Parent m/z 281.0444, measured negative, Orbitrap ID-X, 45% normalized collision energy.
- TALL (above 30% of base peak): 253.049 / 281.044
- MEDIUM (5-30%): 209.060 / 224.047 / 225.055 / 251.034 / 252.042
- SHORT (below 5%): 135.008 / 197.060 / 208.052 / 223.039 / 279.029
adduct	[M-H]-
neutral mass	282.0528
candidate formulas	C17H11FOS (+0.8 ppm), C10H15ClO7 (+3.7 ppm), C16H10O5 (-4.1 ppm); 28 CHNOPSFCl formulas within 5 ppm
formula	C16H10O5
neutral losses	CO (carbon monoxide) to 253.049, CH2O (formaldehyde) to 251.034
rdbe	12
class	Phenylpropanoids and polyketides / Isoflavonoids
np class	Shikimates and Phenylpropanoids / Isoflavonoids
name	Pseudobaptigenin
smiles	O=c1c(-c2ccc3c(c2)OCO3)coc2cc(O)ccc12
reported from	Trifolium pratense, Spatholobus suberectus and others
